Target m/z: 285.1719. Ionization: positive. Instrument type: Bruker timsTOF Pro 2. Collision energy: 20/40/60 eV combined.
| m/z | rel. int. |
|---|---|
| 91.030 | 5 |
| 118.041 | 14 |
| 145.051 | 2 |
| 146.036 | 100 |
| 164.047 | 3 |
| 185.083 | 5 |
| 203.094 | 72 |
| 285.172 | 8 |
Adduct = [M+H]+
Formula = C16H20N4O
Groups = amide, imidazole, pyrimidine
Smiles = C1CCCC(N(C(=O)c2cn3cccnc3n2)C2CC2)C1
Name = N-cyclohexyl-N-cyclopropylimidazo[1,2-a]pyrimidine-2-carboxamide
